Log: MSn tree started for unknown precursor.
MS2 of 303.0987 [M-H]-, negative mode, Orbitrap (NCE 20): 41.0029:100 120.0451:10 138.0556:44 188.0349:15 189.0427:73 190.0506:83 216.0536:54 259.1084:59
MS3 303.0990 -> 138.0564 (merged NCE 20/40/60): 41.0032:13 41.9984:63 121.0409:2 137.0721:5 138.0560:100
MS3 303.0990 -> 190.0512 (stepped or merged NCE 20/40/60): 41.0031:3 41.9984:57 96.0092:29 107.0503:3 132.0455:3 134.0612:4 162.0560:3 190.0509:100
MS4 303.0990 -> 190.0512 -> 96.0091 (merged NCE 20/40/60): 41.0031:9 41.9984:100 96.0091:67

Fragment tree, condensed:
C15H15N2O5- -(C8H7NO3)-> C7H8NO2-
C15H15N2O5- -(C5H7NO2)-> C10H8NO3- -(C6H6O)-> C4H2NO2-
Question: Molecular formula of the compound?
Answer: C15H16N2O5
Question: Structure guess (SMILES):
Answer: CC(C)c1cc(C(=O)N2CCc3occc3C2C(=O)O)on1
